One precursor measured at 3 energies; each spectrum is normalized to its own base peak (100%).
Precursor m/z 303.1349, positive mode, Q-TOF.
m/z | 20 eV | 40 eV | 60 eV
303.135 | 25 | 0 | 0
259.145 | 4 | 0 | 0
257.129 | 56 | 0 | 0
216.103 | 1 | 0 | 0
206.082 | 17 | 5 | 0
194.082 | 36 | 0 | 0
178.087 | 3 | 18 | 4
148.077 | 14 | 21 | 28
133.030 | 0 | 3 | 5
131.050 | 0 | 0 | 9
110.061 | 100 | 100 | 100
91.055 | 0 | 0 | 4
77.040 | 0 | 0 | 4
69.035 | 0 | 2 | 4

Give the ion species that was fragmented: [M+H]+
Which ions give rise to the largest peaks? 257.129 C15H17N2O2+, 206.082 C11H12NO3+, 194.082 C10H12NO3+, 178.087 C10H12NO2+, 148.077 C9H10NO+, 110.061 C6H8NO+
Molecular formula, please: C16H18N2O4
So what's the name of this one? 4-[(4,5-dimethyl-1,3-oxazol-2-yl)methyl]-2,3,4,5-tetrahydro-1,4-benzoxazepine-5-carboxylic acid
Structural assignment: Cc1nc(CN2CCOc3ccccc3C2C(=O)O)oc1C
